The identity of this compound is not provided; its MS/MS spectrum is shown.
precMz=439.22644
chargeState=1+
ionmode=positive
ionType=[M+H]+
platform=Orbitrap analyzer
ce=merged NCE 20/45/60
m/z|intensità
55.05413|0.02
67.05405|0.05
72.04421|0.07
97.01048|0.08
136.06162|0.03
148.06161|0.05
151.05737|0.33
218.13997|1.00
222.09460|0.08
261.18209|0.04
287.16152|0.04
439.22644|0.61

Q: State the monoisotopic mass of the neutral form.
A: 438.2202
Q: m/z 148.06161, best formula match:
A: C6H6N5+
Q: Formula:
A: C23H30N6OS
Q: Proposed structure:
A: O=C(NCCn1ncc2c(N3CCCCCC3)ncnc21)C1(c2cccs2)CCCC1
